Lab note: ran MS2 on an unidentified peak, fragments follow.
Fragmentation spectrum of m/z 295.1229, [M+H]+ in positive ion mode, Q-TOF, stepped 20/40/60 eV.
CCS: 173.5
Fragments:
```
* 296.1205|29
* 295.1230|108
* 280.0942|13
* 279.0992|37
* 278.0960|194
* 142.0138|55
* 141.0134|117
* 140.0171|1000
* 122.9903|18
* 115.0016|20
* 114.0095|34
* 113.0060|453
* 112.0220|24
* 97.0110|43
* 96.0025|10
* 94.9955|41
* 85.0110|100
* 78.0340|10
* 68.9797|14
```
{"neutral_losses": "H3N (ammonia) to 278.0960", "formula": "C13H18N4O2S", "smiles": "CC(C)(C)Cc1nnc(NCc2cc(C(N)=O)cs2)o1"}
